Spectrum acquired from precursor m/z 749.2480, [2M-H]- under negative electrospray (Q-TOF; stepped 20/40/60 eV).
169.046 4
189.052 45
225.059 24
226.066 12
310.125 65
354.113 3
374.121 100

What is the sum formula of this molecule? C20H19F2NO4
Annotated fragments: 374.121 C20H18F2NO4-, 310.125 C19H17FNO2-, 189.052 C12H7F2-, 169.046 C12H6F-
Suggested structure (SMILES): O=C(O)CN(C(=O)c1ccc(-c2ccc(F)cc2)cc1F)C1CCOCC1
